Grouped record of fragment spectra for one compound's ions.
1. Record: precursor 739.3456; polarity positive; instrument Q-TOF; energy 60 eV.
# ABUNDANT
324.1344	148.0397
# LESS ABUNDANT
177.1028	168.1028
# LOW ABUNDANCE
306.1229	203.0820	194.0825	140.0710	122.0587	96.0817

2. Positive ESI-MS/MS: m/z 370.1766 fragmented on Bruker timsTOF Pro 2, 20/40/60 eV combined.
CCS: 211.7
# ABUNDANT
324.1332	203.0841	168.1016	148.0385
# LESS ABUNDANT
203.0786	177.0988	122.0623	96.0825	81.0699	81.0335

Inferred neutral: 369.1692 from 739.3456 as [2M+H]+; 369.1693 from 370.1766 as [M+H]+
Formula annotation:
C20H23N3O4
Fragment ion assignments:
from the [2M+H]+ precursor, 324.1344 C18H18N3O3+, 306.1229 C18H16N3O2+, 177.1028 C10H13N2O+, 168.1028 C9H14NO2+, 148.0397 C8H6NO2+
Name:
ethyl 2,4-dimethyl-5-{[3-(2-oxopyrrolidin-1-yl)phenyl]carbamoyl}-1H-pyrrole-3-carboxylate
Please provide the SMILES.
CCOC(=O)c1c(C)[nH]c(C(=O)Nc2cccc(N3CCCC3=O)c2)c1C
